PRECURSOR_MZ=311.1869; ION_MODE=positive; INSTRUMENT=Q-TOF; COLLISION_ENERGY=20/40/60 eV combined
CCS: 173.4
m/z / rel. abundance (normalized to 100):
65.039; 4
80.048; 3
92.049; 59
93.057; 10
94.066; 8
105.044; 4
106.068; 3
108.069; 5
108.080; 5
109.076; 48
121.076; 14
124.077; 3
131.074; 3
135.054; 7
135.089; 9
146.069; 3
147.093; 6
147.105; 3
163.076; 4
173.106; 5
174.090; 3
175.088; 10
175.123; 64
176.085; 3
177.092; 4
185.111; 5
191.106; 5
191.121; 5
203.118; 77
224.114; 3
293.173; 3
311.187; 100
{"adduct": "[M+H]+", "formula": "C18H22N4O", "smiles": "Cc1ccc(NC(=O)C2CCCN(Cc3ccncc3)C2)nc1"}
